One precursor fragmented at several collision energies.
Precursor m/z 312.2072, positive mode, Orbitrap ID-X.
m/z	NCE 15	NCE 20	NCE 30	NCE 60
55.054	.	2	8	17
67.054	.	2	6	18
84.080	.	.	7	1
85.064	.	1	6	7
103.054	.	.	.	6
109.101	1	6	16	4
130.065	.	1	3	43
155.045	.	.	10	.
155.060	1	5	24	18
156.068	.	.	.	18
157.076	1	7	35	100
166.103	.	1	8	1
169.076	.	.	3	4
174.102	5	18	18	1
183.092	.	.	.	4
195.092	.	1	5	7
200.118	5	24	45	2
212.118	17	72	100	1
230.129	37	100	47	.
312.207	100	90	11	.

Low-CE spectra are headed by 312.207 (C19H26N3O+); high-CE spectra are headed by 157.076 (C10H9N2+).
Q: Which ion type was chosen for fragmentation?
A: [M+H]+
Q: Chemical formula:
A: C19H25N3O
Q: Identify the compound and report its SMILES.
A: c1ccc(-n2ccnc2)c(CNC2CCOC3(CCCC3)C2)c1
